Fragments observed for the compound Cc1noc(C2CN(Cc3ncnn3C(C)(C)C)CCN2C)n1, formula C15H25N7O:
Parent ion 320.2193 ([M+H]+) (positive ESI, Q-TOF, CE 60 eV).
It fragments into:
82.066: 114 <C5H8N+>, 83.061: 237 <C4H7N2+>, 96.069: 48 <C5H8N2+>, 97.077: 112 <C5H9N2+>, 98.085: 1000 <C5H10N2+>, 111.092: 649 <C6H11N2+>
CCS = 174.3
